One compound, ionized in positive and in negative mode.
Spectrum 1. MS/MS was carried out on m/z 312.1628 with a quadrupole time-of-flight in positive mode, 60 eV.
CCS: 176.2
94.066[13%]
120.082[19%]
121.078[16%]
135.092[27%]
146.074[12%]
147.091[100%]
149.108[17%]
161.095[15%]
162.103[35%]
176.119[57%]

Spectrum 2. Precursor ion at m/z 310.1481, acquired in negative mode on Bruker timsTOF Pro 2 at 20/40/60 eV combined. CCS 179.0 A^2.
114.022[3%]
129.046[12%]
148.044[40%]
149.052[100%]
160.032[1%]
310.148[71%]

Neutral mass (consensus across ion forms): 311.1555 from 312.1628 as [M+H]+, 311.1554 from 310.1481 as [M-H]-
1. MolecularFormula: C17H18FN5
2. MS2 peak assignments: from the [M-H]- precursor, 149.052 C8H6FN2-; 148.044 C8H5FN2-; 129.046 C8H5N2-
3. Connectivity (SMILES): Fc1cccc2[nH]c(CN3CCc4cnc(CC)nc4C3)nc12
